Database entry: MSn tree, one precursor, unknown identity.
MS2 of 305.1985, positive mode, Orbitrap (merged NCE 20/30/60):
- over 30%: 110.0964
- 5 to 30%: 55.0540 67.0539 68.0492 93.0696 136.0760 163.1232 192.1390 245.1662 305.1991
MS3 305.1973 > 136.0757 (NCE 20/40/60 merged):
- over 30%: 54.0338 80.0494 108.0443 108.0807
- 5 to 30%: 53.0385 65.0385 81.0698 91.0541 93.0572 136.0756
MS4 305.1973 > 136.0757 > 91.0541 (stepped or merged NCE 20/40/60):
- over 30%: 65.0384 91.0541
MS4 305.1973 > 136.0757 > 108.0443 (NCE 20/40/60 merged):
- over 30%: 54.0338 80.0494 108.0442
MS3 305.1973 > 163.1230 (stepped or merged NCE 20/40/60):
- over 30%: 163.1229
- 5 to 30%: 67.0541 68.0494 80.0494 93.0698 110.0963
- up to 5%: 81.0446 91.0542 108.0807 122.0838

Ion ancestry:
C16H25N4O2+ -(C8H15N3O)-> C8H10NO+ -(CH3NO)-> C7H7+
C16H25N4O2+ -(C8H15N3O)-> C8H10NO+ -(C2H4)-> C6H6NO+
Q: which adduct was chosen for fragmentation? [M+H]+. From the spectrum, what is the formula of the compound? C16H24N4O2. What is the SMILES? C12CCC(CC(n3cc(COC)nn3)C1)N2C(=O)C1CCC1.
